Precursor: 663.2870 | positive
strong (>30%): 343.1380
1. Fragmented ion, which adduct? [2M+Na]+
2. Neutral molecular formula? C15H20N4O4
3. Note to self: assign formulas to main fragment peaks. 343.1380 C15H20N4NaO4+
4. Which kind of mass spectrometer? Bruker timsTOF Pro 2
5. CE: 20 eV
6. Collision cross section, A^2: 249.6
